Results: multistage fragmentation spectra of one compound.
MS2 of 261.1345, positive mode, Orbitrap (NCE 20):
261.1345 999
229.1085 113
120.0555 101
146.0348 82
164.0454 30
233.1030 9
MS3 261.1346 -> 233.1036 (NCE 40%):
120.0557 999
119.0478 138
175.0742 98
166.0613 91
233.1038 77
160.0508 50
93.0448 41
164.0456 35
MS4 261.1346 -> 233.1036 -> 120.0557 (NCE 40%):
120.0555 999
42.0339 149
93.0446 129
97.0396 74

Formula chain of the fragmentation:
C13H17N4O2+ -(C2H4)-> C11H13N4O2+ -(C5H7NO2)-> C6H6N3+
Question: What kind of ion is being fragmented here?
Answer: [M+H]+
Question: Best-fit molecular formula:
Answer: C13H16N4O2
Question: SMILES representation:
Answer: COC1(CNC(=O)c2cnc3cccnn23)CCC1
